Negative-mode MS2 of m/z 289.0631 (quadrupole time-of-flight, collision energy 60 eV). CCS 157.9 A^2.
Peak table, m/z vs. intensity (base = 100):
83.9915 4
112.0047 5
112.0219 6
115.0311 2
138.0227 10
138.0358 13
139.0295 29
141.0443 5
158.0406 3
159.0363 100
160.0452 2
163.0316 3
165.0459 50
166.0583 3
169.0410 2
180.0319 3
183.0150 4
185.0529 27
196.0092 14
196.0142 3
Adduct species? [M-H]-. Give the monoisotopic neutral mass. 290.0701. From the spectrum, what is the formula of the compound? C12H13F3N2OS. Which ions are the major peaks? 159.0363 C9H4FN2-; 141.0443 C9H5N2-; 83.9915 C3H2NS-. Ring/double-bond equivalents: 6. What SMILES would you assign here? C(F)(F)(F)c1ccc(NCCCS(C)=O)cc1C#N.
